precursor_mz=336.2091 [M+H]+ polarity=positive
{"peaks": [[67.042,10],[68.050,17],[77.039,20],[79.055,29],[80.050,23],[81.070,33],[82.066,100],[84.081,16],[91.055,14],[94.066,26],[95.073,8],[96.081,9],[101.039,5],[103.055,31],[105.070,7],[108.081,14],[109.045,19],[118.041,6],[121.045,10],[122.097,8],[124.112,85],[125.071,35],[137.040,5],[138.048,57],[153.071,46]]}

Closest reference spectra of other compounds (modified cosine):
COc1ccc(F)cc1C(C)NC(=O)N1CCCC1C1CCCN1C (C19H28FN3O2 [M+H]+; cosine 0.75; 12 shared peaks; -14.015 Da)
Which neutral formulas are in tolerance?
C18H26FN3O2 (+2.7 ppm), C13H26F5N3O (+6.6 ppm), C13H29N5O3S (+8.1 ppm); 21 CHNOPSFCl formulas within 10 ppm
Formula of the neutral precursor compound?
C18H26FN3O2
Product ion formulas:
153.071 C9H10FO+, 125.071 C6H9N2O+, 124.112 C8H14N+, 94.066 C6H8N+, 82.066 C5H8N+, 81.070 C6H9+, 80.050 C5H6N+, 77.039 C6H5+
Which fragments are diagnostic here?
109.045 = fluorobenzyl, 91.055 = benzyl/tropylium, 77.039 = phenyl
Best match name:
3-(1-cyclopropyl-5-methylpyrrolidin-3-yl)-1-[2-(3-fluoro-4-methoxyphenyl)ethyl]urea
Give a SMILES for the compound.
COc1ccc(CCNC(=O)NC2CC(C)N(C3CC3)C2)cc1F
Instrument:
Bruker timsTOF Pro 2
Which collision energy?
60 eV
CCS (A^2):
174.8
